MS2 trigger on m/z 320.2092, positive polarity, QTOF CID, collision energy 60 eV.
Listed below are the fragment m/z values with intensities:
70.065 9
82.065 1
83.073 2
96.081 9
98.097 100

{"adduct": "[M+H]+", "formula": "C16H25N5O2", "smiles": "COc1cnc(C(=O)N2CCN(C3CCCN(C)C3)CC2)nc1", "name": "5-methoxy-2-[4-(1-methylpiperidin-3-yl)piperazine-1-carbonyl]pyrimidine"}
